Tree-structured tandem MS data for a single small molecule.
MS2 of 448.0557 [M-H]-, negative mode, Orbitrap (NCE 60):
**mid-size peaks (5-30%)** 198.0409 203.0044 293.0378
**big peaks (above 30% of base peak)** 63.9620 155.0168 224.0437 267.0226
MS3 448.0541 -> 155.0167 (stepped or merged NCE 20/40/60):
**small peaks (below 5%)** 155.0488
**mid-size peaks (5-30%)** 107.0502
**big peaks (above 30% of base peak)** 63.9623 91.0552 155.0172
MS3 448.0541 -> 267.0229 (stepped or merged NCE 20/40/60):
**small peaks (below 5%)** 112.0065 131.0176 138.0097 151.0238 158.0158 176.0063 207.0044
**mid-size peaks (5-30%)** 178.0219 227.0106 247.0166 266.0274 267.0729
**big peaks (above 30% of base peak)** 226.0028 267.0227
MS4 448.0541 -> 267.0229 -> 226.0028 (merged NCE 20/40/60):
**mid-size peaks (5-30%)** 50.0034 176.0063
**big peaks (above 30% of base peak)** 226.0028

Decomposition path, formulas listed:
C18H12F6N3O2S- -(C11H5F6N3)-> C7H7O2S-
- Formula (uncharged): C18H13F6N3O2S
- What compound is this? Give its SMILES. Cc1ccc(S(=O)(=O)Nc2ccc(-n3nc(C(F)(F)F)cc3C(F)(F)F)cc2)cc1
- Chemical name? Pyr10
